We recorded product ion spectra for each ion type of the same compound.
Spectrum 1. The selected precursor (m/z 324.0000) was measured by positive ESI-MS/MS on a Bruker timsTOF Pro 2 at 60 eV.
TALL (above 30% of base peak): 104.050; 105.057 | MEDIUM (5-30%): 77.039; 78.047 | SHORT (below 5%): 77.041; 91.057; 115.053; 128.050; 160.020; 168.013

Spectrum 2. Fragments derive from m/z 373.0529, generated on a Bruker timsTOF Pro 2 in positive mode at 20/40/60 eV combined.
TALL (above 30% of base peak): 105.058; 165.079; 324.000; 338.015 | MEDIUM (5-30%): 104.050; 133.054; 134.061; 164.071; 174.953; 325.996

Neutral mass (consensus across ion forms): 355.0189 from 324.0000 as [M+H-CH3OH]+, 355.0191 from 373.0529 as [M+NH4]+
1. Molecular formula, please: C14H13NO6S2
2. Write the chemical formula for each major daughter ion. from the [M+NH4]+ precursor, 338.015 C14H12NO5S2+; 324.000 C13H10NO5S2+; 134.061 C8H8NO+; 105.058 C7H7N+; 104.050 C7H6N+
3. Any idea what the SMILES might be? COC(=O)c1ccc(C)c(NS(=O)(=O)c2cc(C(=O)O)cs2)c1
